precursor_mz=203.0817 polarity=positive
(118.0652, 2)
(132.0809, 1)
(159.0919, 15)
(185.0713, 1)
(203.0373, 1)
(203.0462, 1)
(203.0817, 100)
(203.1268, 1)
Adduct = [M+H]+
Formula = C11H10N2O2
Precursor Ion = C11H11N2O2+
Fragments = 159.0919 C10H11N2+
Smiles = Cc1c(C(=O)O)cnn1-c1ccccc1
Instrument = Orbitrap ID-X
Collision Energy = 20% (normalized)
